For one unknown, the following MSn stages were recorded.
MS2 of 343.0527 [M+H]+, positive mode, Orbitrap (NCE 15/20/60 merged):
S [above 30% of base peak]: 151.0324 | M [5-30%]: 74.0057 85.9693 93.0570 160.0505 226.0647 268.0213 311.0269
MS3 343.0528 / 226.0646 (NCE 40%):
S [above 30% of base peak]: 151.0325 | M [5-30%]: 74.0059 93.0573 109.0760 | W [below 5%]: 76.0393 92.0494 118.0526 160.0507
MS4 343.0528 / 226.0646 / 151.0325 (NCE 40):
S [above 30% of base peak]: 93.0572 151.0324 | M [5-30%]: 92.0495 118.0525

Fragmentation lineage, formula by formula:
C12H15N4O4S2+, minus C3H3NO2S gives C9H12N3O2S+, minus C2H5NO2 gives C7H7N2S+
Top-ranked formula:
C12H14N4O4S2
Structural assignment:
COC(=O)N=C(S)Nc1ccccc1NC(S)=NC(=O)OC
